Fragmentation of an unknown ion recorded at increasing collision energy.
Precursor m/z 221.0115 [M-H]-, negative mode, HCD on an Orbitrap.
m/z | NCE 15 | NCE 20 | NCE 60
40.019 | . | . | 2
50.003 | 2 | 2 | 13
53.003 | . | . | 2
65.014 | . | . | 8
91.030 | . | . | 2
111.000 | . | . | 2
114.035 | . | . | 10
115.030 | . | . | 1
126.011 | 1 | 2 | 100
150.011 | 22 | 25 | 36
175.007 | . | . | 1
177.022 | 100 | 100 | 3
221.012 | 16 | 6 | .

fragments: 177.022 C9H6ClN2-, 50.003 C3N-
formula: C10H7ClN2O2
smiles: c1(-n2cc(C(=O)O)cn2)ccc(Cl)cc1
